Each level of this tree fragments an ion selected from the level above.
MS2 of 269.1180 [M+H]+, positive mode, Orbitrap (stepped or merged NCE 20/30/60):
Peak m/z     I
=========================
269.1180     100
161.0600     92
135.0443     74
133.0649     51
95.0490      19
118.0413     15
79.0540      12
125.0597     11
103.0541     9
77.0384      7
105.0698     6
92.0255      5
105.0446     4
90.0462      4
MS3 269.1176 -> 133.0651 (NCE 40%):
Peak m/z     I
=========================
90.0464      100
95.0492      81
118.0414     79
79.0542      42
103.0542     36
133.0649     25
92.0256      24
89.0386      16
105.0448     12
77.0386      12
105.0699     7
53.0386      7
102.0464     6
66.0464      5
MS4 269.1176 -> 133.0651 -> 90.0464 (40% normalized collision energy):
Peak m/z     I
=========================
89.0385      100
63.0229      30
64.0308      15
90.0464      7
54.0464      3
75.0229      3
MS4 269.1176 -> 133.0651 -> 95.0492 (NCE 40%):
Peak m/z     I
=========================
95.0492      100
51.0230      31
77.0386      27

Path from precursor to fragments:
C17H17O3+ -(C8H8O2)-> C9H9O+ -(C2H3O)-> C7H6+
C17H17O3+ -(C8H8O2)-> C9H9O+ -(C3H2)-> C6H7O+
Elemental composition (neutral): C17H16O3. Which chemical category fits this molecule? Phenylpropanoids and polyketides > Linear 1,3-diarylpropanoids > Chalcones and dihydrochalcones. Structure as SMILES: COc1ccc(C=CC(=O)c2ccc(OC)cc2)cc1. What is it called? 4,4'-Dimethoxychalcone.
